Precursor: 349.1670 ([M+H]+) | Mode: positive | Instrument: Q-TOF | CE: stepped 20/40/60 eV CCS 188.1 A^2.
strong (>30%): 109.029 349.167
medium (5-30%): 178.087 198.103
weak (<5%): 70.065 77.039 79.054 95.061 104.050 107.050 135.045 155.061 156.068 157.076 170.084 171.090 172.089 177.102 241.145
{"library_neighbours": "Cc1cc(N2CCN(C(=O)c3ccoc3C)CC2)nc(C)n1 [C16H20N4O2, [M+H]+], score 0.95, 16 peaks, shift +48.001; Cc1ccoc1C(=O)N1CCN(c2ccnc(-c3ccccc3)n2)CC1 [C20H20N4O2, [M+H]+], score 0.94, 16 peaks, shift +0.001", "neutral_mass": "348.1586", "candidate_formulas": "C17H29FO2S2 (+1.2 ppm), C20H20N4O2 (+3.2 ppm), C14H22F2N4O4 (-3.4 ppm), C15H18F2N8 (-7.3 ppm); 59 CHNOPSFCl formulas within 10 ppm", "formula": "C20H20N4O2", "fragments": "198.103 C12H12N3+; 178.087 C10H12NO2+; 109.029 C6H5O2+", "smiles": "Cc1occc1C(=O)N1CCN(c2ccnc(-c3ccccc3)n2)CC1"}
